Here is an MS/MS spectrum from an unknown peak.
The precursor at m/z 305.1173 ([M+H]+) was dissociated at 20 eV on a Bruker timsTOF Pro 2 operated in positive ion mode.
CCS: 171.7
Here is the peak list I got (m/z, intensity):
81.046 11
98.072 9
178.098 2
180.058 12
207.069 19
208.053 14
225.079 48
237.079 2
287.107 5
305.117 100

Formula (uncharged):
C15H17ClN4O
Substructures:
amide; aniline nitrogen; benzene ring; pyrrolidine; imidazole; aryl chloride
Elucidated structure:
O=C(NCc1c[nH]cn1)C1CCN(c2ccccc2Cl)C1
